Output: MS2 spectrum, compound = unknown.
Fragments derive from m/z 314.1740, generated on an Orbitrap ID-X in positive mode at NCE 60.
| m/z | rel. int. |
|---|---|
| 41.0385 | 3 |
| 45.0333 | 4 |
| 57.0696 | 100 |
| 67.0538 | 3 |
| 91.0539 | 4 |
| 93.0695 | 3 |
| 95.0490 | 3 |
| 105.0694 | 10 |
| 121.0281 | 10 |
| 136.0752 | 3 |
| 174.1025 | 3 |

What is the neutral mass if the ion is [M+H]+? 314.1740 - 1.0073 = 313.1667 Da.
Within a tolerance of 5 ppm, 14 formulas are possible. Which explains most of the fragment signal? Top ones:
C13H24N5O2P -0.1 ppm, 100%
C14H24ClN5O -0.7 ppm, 98%
C12H20FN7O2 +1.5 ppm, 100%
C19H23NO3 -3.4 ppm, 98%
C17H22F3NO +4.4 ppm, 91%
Candidate C19H23NO3 preferred (-3.4 ppm, RDBE 9); candidates such as C13H24N5O2P achieve the same coverage only with more heteroatom kinds.
The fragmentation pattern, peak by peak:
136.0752 C8H10NO+, loss of C11H14O2
121.0281 C7H5O2+, loss of C12H19NO
105.0694 C8H9+, loss of C11H15NO3
91.0539 C7H7+, loss of C12H17NO3
67.0538 C5H7+, loss of C14H17NO3
57.0696 C4H9+, loss of C15H15NO3; butyl cation
45.0333 C2H5O+, loss of C17H19NO2
Which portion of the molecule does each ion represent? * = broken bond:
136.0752 *CCOc1ccccc1N*
57.0696 *C(C)(C)C
Structure: CC(C)(C)C(=O)Nc1ccccc1OCCOc1ccccc1 (C19H23NO3).
